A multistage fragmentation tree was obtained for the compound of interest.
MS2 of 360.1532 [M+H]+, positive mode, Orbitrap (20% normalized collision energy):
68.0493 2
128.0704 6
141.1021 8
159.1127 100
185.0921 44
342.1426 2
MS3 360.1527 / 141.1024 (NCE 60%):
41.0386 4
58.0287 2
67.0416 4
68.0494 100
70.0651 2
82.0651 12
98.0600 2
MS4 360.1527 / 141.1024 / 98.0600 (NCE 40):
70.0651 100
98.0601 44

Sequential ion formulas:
C16H21F3N3O3+, minus C9H8F3NO2 gives C7H13N2O+, minus C2H5N gives C5H8NO+
Q: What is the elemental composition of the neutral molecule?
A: C16H20F3N3O3
Q: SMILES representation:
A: CNC(=O)CC1CN(C(=O)NCc2cccc(C(F)(F)F)c2)CC1O
